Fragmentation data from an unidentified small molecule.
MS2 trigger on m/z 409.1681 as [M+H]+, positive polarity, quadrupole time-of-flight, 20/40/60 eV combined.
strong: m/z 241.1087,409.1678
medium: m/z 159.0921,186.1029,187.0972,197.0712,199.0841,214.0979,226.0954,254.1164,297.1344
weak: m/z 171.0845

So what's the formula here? C22H21FN4O3. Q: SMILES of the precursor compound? Cc1cc(C)cc(-n2ncc3c(=O)n(CC(O)COc4ccc(F)cc4)cnc32)c1.
